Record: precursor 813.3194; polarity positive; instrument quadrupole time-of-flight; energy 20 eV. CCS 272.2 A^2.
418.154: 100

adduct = [2M+Na]+
neutral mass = 395.1645
formula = C22H22FN3O3
